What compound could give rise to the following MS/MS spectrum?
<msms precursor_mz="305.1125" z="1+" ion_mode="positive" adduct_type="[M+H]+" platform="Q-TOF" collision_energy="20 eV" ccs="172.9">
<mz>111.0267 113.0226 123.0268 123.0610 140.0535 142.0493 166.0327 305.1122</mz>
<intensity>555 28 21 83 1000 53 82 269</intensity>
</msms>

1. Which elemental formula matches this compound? C16H17FN2OS
2. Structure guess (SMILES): Cc1ccc(CNC(=O)N2CCc3sccc3C2)cc1F
3. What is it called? N-[(3-fluoro-4-methylphenyl)methyl]-4H,5H,6H,7H-thieno[3,2-c]pyridine-5-carboxamide
